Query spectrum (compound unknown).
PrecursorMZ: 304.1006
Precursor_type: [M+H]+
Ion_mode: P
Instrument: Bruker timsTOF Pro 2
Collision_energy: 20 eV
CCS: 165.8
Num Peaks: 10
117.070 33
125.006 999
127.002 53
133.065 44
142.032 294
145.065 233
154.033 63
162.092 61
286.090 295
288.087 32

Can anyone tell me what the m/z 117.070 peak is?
C9H9+
Losses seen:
H2O (water) to 286.090
Suggest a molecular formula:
C16H17NO3S
Degrees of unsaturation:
9
Compound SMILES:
Cc1ccc(C(=O)NCC(Cc2ccccc2)C(=O)O)s1
